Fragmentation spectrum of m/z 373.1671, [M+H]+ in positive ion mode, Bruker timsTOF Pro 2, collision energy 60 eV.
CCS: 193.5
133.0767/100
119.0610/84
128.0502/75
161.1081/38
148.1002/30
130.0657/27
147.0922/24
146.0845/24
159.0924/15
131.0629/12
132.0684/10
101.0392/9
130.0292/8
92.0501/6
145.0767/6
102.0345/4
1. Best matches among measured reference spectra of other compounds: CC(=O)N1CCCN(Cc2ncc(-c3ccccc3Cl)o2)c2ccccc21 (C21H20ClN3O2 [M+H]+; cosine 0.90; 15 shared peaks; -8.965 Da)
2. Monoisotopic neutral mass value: 372.1586
3. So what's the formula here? C22H20N4O2
4. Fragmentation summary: 161.1081 C10H13N2+, 148.1002 C9H12N2+, 133.0767 C8H9N2+, 128.0502 C9H6N+, 119.0610 C7H7N2+
5. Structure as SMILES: C1CCN(C(C)=O)c2ccccc2N1Cc1ncc(-c2ccc(C#N)cc2)o1
